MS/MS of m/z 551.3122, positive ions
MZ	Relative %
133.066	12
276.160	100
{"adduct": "[2M+H]+", "neutral_mass": "275.1521", "formula": "C16H21NO3", "fragments": "276.160 C16H22NO3+, 133.066 C9H9O+", "smiles": "CCN1CC(COC(=O)c2cccc(C)c2C)CC1=O", "instrument": "Bruker timsTOF Pro 2", "collision_energy": "20 eV", "ccs": "228.3"}
